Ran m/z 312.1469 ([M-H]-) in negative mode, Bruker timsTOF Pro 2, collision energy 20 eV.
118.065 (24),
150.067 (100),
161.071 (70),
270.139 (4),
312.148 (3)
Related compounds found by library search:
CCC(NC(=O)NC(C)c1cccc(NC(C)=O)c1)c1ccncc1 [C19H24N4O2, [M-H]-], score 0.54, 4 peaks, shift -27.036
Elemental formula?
C16H19N5O2
Looking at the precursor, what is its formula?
C16H18N5O2-
Which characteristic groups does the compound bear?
urea, benzene ring, pyridine
Proposed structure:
CC(NC(=O)NCc1ccccn1)c1ccc(NC(N)=O)cc1
Name:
1-{1-[4-(carbamoylamino)phenyl]ethyl}-3-[(pyridin-2-yl)methyl]urea
